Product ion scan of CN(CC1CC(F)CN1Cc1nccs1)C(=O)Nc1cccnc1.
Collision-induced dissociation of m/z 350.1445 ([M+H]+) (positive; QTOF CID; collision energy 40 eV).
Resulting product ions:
strong (>30%): 121.0401 [C6H5N2O+] 199.0705 [C9H12FN2S+]
medium (5-30%): 86.0065 [C3H4NS+] 98.0063 [C4H4NS+] 102.0717 [C5H9FN+] 112.0218 [C5H6NS+] 114.0715 [C6H9FN+] 145.1139 [C7H14FN2+]
